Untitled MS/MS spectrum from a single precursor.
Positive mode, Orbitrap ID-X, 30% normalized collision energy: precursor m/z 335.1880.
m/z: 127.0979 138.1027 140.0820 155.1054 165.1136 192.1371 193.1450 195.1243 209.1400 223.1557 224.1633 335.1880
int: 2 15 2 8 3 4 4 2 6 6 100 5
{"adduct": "[M+H]+", "formula": "C17H23FN4O2", "smiles": "COC1CCN(c2nnc(C(C)Oc3ccccc3F)n2C)CC1"}
